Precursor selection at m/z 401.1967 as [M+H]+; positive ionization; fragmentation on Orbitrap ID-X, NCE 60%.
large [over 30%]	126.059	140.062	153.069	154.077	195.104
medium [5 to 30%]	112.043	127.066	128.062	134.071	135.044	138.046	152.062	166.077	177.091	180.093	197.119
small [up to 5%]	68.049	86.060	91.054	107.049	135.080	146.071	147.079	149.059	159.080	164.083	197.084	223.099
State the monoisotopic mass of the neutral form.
400.1911
Which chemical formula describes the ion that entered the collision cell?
C21H26FN4O3+
Peak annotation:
195.104 C9H12FN4+; 154.077 C7H9FN3+; 153.069 C12H9+; 152.062 C7H7FN3+; 140.062 C6H7FN3+
How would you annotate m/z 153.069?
C12H9+
What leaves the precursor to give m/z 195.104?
C12H14O3
What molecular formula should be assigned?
C21H25FN4O3
rdbe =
11
Present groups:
amide; aniline nitrogen; benzene ring; piperazine; pyrimidine; aryl fluoride
Resolved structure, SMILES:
Cc1ncnc(N2CCN(C(=O)COc3cccc4c3OC(C)(C)C4)CC2)c1F
